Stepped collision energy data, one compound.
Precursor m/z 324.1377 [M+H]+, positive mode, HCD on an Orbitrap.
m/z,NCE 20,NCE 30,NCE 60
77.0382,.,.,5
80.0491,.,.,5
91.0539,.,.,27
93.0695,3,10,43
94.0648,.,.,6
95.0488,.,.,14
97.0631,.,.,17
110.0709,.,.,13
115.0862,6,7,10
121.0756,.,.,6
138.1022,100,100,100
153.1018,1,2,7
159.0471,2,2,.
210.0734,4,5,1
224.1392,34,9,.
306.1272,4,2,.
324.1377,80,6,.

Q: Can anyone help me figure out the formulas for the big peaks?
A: 138.1022 C7H12N3+; 110.0709 C5H8N3+; 97.0631 C4H7N3+; 95.0488 C6H7O+; 93.0695 C7H9+; 91.0539 C7H7+
Q: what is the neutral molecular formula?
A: C15H21N3O3S
Q: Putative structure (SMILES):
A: Cc1c(NC(=O)C2CC23CCS(=O)(=O)CC3)n[nH]c1C1CC1
